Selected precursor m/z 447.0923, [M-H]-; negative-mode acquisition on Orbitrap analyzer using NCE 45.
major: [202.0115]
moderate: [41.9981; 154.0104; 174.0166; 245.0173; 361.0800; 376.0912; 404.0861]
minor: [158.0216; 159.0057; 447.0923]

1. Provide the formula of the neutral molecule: C20H15F3N4O5
2. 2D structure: CC1(c2ccc(CNC(=O)c3cc4c(C(F)(F)F)cc(=O)[nH]c4o3)cc2)NC(=O)NC1=O
